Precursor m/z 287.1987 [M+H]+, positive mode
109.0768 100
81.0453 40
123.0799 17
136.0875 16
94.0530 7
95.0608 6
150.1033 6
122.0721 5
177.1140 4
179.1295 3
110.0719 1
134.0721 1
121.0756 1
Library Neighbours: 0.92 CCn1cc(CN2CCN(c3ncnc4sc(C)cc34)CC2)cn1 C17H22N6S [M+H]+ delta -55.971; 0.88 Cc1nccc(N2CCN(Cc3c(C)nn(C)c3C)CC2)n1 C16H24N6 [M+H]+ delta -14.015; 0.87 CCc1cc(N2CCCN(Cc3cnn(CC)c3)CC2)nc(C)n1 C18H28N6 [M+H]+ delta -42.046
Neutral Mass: 286.1906
Formula: C15H22N6
Fragments: 150.1033 C8H12N3+, 136.0875 C7H10N3+, 123.0799 C6H9N3+, 122.0721 C6H8N3+, 109.0768 C6H9N2+, 95.0608 C5H7N2+, 94.0530 C5H6N2+, 81.0453 C4H5N2+
Smiles: CCn1cc(CN2CCN(c3ccnc(C)n3)CC2)cn1
Instrument: Bruker timsTOF Pro 2
Collision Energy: 40 eV
Ccs: 177.3
